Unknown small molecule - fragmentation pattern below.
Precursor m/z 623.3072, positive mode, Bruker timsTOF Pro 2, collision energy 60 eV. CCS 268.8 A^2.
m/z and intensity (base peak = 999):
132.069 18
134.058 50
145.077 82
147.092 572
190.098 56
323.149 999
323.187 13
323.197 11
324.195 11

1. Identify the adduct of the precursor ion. [2M+Na]+
2. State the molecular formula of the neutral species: C16H20N4O2
3. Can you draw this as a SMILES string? n1ccc(C)nc1C(NC(=O)c1cc(C(C)C)on1)C1CC1
